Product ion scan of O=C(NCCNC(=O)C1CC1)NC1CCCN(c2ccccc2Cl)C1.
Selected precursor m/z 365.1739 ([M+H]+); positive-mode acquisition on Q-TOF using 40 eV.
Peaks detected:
237.0800 38 C12H14ClN2O+
194.0737 100 C11H13ClN+
166.0427 7 C9H9ClN+
140.0268 2 C7H7ClN+
138.0111 4 C7H5ClN+
112.0765 21 C6H10NO+
Ion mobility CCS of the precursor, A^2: 187.7
